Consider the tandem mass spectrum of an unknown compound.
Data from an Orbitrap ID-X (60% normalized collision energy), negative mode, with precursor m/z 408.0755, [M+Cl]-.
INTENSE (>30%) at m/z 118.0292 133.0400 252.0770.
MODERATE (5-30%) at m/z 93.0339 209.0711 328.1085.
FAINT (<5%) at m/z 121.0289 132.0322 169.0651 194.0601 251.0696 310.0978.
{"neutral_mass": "373.1063", "precursor_ion": "C21H15ClN3O4-", "formula": "C21H15N3O4", "rdbe": "16", "class": "Azoles / Triazoles", "groups": "carboxylic acid; phenol; benzene ring", "smiles": "O=C(O)c1ccc(-n2nc(-c3ccccc3O)nc2-c2ccccc2O)cc1", "name": "Deferasirox"}
